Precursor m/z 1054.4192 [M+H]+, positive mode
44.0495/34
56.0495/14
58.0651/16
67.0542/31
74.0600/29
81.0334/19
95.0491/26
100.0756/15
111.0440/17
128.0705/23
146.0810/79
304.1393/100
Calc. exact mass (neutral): 1053.4112. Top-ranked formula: C42H71NO29. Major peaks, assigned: 111.0440 C6H7O2+; 95.0491 C6H7O+; 81.0334 C5H5O+; 67.0542 C5H7+. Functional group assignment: ester, alcohol, secondary amine, glycoside. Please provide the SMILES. C1(O)C(O)C(OC2C(CO)OC(OC3C(CO)=CC(NC4C(C)OC(OC5C(CO)OC(OC(=O)CC(C)C)C(O)C5O)C(O)C4O)C(O)C3O)C(O)C2O)OC(CO)C1OC1OC(CO)C(O)C(O)C1O. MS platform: Orbitrap ID-X, MSn scans merged into one pseudo-MS2. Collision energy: stepped or merged NCE 20/30/40/60.
